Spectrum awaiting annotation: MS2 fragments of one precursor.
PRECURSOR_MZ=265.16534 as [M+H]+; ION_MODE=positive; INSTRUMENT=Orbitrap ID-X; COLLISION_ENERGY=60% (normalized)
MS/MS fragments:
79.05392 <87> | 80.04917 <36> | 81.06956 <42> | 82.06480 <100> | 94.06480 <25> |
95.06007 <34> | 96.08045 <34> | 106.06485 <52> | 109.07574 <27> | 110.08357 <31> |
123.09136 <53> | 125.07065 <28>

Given [M+H]+, one obtains M = 265.16534 - 1.0073 = 264.1581 Da.
Of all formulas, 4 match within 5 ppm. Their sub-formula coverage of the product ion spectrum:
C8H21ClN8 +1.1 ppm, 38%
C13H20N4O2 -2.1 ppm, 100%
C12H24O6 +2.9 ppm, 0%
The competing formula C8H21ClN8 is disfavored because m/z 125.07065, explained by C13H20N4O2 as C6H9N2O+, is not a subformula ion of it.
Final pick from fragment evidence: C13H20N4O2, at -2.1 ppm, RDBE 6.
Annotated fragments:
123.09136 C7H11N2+, loss of C6H10N2O2
106.06485 C7H8N+, loss of C6H13N3O2
82.06480 C5H8N+, loss of C8H13N3O2
81.06956 C6H9+, loss of C7H12N4O2
79.05392 C6H7+, loss of C7H14N4O2
Structural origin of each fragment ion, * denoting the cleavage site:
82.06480 *C1CCN(*)CC1
Assigned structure C1CC1NC(=O)N1CCC(Cc2noc(C)n2)CC1; molecular formula C13H20N4O2.
